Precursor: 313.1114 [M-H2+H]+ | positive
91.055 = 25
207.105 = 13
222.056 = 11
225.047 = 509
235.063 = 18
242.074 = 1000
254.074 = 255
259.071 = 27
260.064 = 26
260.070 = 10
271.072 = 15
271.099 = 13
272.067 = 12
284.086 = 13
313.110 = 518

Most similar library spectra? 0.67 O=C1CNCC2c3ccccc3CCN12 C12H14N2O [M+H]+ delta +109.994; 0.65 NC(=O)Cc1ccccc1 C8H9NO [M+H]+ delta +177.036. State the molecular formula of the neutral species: C18H19ClN2O. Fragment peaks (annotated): 254.074 C16H13ClN+; 242.074 C15H13ClN+; 225.047 C15H10Cl+. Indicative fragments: 91.055 = benzyl/tropylium. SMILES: NCCC(=O)N1Cc2cc(Cl)ccc2CC1c1ccccc1. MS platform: Bruker timsTOF Pro 2. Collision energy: 20 eV. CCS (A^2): 168.9.
